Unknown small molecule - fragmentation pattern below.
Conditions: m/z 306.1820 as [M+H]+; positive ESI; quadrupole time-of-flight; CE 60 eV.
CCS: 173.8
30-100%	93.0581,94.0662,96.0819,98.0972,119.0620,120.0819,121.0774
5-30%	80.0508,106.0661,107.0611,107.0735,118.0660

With [M+H]+ as the ion type, we get M = 306.1820 - 1.0073 = 305.1747.
Accurate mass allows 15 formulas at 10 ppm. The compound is C16H23N3O3 (+2.6 ppm, 7 rings plus double bonds).
Key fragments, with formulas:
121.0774 C7H9N2+, loss of C9H15NO3
119.0620 C7H7N2+, loss of C9H17NO3
107.0735 C7H9N+, loss of C9H15N2O3
107.0611 C6H7N2+, loss of C10H17NO3
106.0661 C7H8N+, loss of C9H16N2O3
98.0972 C6H12N+, loss of C10H12N2O3
96.0819 C6H10N+, loss of C10H14N2O3
94.0662 C6H8N+, loss of C10H16N2O3
93.0581 C6H7N+, loss of C10H17N2O3
Substructure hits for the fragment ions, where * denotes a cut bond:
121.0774 *NCc1ccncc1C
119.0620 *NCc1ccncc1C
107.0735 *Cc1ccncc1C
107.0611 *NCc1ccncc1*
Match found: C16H23N3O3 / COC1CCCCN(CC(=O)NCc2ccncc2C)C1=O
Other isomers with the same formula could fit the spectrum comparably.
